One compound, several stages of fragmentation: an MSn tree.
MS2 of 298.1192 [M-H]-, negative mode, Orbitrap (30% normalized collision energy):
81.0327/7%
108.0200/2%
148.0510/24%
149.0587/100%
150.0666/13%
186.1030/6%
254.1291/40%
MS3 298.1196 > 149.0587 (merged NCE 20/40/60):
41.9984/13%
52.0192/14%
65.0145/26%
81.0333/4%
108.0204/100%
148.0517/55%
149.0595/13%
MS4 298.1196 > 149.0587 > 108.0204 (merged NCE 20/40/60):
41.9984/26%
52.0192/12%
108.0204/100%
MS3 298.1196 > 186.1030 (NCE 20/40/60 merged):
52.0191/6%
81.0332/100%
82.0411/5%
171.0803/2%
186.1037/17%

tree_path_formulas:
C16H16N3O3- -(C9H9O2)-> C7H7N3O- -(C3H5)-> C4H2N3O-
C16H16N3O3- -(C5H4O3)-> C11H12N3-
{"formula": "C16H17N3O3", "smiles": "CC(c1ccccc1)n1ccc(NC(=O)C2(C(=O)O)CC2)n1"}
